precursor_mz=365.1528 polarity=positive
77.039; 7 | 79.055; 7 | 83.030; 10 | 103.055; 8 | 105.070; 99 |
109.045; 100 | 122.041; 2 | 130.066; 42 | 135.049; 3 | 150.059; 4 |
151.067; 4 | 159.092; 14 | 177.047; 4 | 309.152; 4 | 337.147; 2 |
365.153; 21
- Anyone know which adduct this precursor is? [M+H]+
- Candidate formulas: C19H17FN6O (+2.0 ppm), C10H24Cl2F2N8 (-3.8 ppm), C22H16N6 (+5.2 ppm); 88 CHNOPSFCl formulas within 10 ppm
- Predicted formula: C19H17FN6O
- Identify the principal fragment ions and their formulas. 177.047 C9H6FN2O+; 151.067 C8H8FN2+; 150.059 C8H7FN2+; 109.045 C7H6F+; 105.070 C8H9+; 103.055 C8H7+
- What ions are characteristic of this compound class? 109.045 = fluorobenzyl
- Deduced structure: Cc1ccc(Cc2nnn(Cc3nc(Cc4cccc(F)c4)no3)n2)cc1
- Compound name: 2-({3-[(3-fluorophenyl)methyl]-1,2,4-oxadiazol-5-yl}methyl)-5-[(4-methylphenyl)methyl]-2H-1,2,3,4-tetrazole
- Which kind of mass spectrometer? Bruker timsTOF Pro 2
- Which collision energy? stepped 20/40/60 eV
- CCS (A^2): 187.4
